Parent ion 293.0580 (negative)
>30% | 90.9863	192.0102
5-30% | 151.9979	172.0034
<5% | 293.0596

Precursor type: [M-H]-
Determine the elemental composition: C11H13F3N2O2S
Equivalents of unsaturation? 5
Enter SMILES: CC(CO)NC(=O)CSc1ccc(C(F)(F)F)cn1
Instrument: Bruker timsTOF Pro 2
Which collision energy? stepped 20/40/60 eV
CCS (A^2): 160.6
